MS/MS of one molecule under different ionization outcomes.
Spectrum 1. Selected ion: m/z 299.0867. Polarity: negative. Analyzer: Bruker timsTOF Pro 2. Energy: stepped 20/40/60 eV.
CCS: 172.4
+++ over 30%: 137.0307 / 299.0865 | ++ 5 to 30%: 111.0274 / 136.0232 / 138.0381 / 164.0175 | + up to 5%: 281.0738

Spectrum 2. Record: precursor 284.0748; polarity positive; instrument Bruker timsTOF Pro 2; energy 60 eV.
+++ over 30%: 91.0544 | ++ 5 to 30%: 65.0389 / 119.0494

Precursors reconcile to 300.0940 from 299.0867 as [M-H]-, 300.0941 from 284.0748 as [M+H-NH3]+.
Q: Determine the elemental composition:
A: C16H16N2O2S
Q: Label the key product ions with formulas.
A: from the [M+H-NH3]+ precursor, 119.0494 C8H7O+; 91.0544 C7H7+
Q: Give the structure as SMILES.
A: Cc1ccccc1C(=O)Nc1sc2c(c1C(N)=O)CCC2
